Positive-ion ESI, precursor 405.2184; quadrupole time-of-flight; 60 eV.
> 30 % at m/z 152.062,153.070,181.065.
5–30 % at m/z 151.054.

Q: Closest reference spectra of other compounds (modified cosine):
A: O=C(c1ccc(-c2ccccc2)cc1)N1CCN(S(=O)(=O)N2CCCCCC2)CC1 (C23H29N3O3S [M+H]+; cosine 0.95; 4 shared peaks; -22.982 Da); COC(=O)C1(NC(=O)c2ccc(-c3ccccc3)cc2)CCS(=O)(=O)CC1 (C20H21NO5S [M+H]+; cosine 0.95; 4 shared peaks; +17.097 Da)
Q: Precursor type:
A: [M+H]+
Q: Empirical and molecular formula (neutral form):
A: C25H28N2O3
Q: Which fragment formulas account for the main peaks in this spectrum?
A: 181.065 C13H9O+; 153.070 C12H9+; 152.062 C12H8+; 151.054 C12H7+
Q: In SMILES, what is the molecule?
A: COc1ccc(C(CNC(=O)c2ccc(-c3ccccc3)cc2)N(C)C)cc1OC
